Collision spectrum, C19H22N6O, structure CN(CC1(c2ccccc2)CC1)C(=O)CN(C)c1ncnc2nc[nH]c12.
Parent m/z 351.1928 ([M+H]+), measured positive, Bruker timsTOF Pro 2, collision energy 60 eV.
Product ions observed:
**major (over 30%)** 135.067, 162.078 [C7H8N5+]
**moderate (5 to 30%)** 91.055 [C7H7+], 94.041, 103.055 [C8H7+], 119.036 [C5H3N4+], 121.051 [C5H5N4+], 148.062 [C6H6N5+]
CCS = 184.2
